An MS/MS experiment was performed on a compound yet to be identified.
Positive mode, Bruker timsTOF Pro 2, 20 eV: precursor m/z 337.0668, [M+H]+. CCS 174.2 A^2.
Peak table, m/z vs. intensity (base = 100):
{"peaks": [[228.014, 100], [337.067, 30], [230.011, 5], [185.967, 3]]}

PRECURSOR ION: C14H18BrN4O+
FORMULA: C14H17BrN4O
SMILES: Cc1cc(N(C)C(=O)c2nn(C(C)C)cc2Br)ccn1
